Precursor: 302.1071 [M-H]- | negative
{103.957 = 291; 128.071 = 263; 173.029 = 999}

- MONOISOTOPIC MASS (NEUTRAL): 303.1140
- Which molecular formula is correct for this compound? C13H21NO5S
- Main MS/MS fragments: 173.029 C7H9O3S-, 128.071 C6H10NO2-, 103.957 C2O3S-
- Deduced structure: O=C(O)CC1CCCN1C(=O)CS(=O)(=O)C1CCCC1
- MS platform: Bruker timsTOF Pro 2
- Which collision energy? 40 eV
- Collision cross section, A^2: 177.0
